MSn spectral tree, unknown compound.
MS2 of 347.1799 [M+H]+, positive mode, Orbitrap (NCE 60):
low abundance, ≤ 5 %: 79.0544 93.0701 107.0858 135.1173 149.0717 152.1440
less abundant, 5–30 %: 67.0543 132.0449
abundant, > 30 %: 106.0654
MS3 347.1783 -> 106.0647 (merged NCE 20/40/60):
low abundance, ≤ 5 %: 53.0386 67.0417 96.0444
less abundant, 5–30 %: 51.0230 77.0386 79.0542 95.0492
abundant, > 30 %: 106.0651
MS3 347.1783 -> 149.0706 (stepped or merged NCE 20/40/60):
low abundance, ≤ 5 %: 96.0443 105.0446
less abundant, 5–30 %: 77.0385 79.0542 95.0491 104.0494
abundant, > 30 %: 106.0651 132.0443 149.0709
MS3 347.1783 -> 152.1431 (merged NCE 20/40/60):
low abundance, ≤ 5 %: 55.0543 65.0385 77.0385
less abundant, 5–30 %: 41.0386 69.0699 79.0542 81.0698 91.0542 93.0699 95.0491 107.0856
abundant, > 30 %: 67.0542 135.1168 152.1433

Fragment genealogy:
C19H27N2O2S+ -(C12H19NO2S)-> C7H8N+
C19H27N2O2S+ -(C11H18OS)-> C8H9N2O+
C19H27N2O2S+ -(C9H9NO2S)-> C10H18N+
1. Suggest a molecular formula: C19H26N2O2S
2. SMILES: C[S+]([O-])Cc1ccccc1NC(=O)NC1CC2CC1C1CCCC21
